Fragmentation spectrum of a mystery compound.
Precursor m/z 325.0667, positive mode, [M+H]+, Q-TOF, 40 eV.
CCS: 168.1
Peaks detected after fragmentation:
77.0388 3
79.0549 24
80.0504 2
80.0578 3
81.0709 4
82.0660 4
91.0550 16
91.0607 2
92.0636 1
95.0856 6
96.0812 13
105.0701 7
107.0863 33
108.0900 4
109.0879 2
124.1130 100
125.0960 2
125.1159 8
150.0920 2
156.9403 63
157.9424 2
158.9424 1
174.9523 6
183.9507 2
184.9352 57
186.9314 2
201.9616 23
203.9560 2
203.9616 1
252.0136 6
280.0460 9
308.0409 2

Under [M+H]+, neutral M equals 325.0667 - 1.0073 = 324.0594 Da.
The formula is C13H17BrN4O (+2.6 ppm, RDBE 7).
Interpretation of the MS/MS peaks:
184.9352 C5H2BrN2O+, loss of C8H16N2
156.9403 C4H2BrN2+, loss of C9H16N2O
124.1130 C8H14N+, loss of C5H4BrN3O
107.0863 C8H11+, loss of C5H7BrN4O
79.0549 C6H7+, loss of C7H11BrN4O
Output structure NC1CC12CCC(NC(=O)c1ncc(Br)cn1)CC2, formula C13H17BrN4O.
